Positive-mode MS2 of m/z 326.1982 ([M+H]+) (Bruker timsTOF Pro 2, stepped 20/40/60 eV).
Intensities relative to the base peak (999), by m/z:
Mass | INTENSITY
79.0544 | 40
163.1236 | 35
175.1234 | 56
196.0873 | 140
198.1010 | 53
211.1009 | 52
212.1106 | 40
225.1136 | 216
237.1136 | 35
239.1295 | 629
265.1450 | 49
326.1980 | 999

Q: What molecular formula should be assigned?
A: C18H23N5O
Q: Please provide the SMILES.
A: OCCN1CCN(c2nc(-c3ccncc3)nc3c2CCC3)CC1
